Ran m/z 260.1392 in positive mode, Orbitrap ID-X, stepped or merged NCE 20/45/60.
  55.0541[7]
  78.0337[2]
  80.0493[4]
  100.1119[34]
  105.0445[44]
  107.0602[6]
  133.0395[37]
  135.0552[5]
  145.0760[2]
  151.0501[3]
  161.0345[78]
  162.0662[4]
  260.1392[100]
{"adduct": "[M+H]+", "candidate_formulas": "C14H17N3O2 (-0.6 ppm), C6H19ClFN7O (-1.7 ppm), C9H18ClN7 (+2.7 ppm), C7H17N9S (-3.2 ppm); 7 CHNOPSFCl formulas within 5 ppm", "formula": "C14H17N3O2", "precursor_ion": "C14H18N3O2+", "smiles": "O=C1Cc2c(C(=O)N3CCCCCC3)ccnc2N1", "name": "4-(azepane-1-carbonyl)-1H,2H,3H-pyrrolo[2,3-b]pyridin-2-one"}
